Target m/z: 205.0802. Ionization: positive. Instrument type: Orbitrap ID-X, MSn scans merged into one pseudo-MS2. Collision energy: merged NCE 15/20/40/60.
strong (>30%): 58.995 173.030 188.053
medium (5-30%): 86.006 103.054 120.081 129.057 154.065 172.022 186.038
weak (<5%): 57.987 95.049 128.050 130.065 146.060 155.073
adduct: [M+H]+
neutral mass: 204.0721
precursor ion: C11H13N2S+
fragments: 188.053 C11H10NS+, 120.081 C8H10N+, 103.054 C8H7+
neutral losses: H3N (ammonia) to 188.053
formula: C11H12N2S
rdbe: 7
groups: primary amine; benzene ring; thiazole
smiles: NC(Cc1ccccc1)c1nccs1
